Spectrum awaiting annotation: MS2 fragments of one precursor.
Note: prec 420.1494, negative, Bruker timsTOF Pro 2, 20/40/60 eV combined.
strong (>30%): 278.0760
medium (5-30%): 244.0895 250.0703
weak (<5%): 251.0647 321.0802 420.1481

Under [M-H]-, neutral M equals 420.1494 + 1.0073 = 421.1567 Da.
157 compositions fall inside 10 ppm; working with C22H23N5O2S (-1.4 ppm; RDBE 14).
Here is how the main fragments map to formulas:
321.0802 C17H13N4OS-, loss of C5H9NO
278.0760 C16H12N3S-, loss of C6H10N2O2
Fragment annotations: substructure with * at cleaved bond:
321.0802 *NC(=O)CSc1nnc(-c2ccccc2)c(-c2ccccc2)n1
278.0760 *CSc1nnc(-c2ccccc2)c(-c2ccccc2)n1
This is 3-tert-butyl-1-{2-[(5,6-diphenyl-1,2,4-triazin-3-yl)sulfanyl]acetyl}urea (C22H23N5O2S): n1nc(SCC(=O)NC(=O)NC(C)(C)C)nc(-c2ccccc2)c1-c1ccccc1
